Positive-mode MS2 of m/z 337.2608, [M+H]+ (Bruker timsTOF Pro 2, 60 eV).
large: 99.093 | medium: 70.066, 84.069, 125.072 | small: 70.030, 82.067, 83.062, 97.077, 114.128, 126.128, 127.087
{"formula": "C18H32N4O2", "smiles": "C=CC(C)NC(=O)N1CCN(CC(=O)N2CC(C)CC(C)C2)CC1"}
